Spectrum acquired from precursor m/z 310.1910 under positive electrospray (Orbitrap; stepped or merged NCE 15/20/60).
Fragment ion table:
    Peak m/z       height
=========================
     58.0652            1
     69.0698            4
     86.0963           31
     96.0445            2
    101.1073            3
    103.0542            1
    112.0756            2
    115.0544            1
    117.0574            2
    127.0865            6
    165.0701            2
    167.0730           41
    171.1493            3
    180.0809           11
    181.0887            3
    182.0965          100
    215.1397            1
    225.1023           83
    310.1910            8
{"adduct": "[M+H]+", "formula": "C19H23N3O", "smiles": "O=C(NC(Cc1ccccn1)c1ccccc1)N1CCCCC1"}
